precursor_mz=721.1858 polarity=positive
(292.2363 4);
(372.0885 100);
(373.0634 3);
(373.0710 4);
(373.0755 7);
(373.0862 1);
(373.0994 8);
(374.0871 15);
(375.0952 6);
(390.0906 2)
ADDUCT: [2M+Na]+
NEUTRAL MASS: 349.0993
FORMULA: C17H17ClFN3O2
FRAGMENTS: 372.0885 C17H17ClFN3NaO2+
INSTRUMENT: Bruker timsTOF Pro 2
COLLISION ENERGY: 40 eV
CCS: 274.4
